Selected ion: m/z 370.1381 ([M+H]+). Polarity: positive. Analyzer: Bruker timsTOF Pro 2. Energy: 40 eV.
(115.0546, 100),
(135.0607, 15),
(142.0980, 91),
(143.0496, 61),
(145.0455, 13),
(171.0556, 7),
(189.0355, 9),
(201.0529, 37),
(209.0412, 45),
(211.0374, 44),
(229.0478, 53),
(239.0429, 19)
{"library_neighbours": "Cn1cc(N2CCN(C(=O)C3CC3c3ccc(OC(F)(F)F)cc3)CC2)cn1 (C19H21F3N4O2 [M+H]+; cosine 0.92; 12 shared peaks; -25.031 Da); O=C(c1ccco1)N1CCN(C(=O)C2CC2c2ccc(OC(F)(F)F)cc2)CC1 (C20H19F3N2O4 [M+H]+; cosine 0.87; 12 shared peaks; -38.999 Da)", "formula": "C17H18F3N3O3", "precursor_ion": "C17H19F3N3O3+", "smiles": "O=C(C1CC1c1ccc(OC(F)(F)F)cc1)N1CCN2C(=O)NCC2C1", "name": "7-{2-[4-(trifluoromethoxy)phenyl]cyclopropanecarbonyl}-octahydroimidazo[1,5-a]pyrazin-3-one"}
